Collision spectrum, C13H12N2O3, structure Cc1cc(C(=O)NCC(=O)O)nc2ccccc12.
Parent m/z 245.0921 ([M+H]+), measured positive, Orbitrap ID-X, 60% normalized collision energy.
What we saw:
strong (>30%): 115.054 142.065 160.076
medium (5-30%): 116.049 140.050
weak (<5%): 134.060
